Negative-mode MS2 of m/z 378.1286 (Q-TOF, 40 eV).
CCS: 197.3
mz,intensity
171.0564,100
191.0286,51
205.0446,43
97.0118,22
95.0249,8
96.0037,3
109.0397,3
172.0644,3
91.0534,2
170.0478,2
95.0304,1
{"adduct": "[M-H]-", "formula": "C21H21N3O2S", "smiles": "O=C(COc1ncnc2sc3c(c12)CCC3)NC1CCCc2ccccc21"}
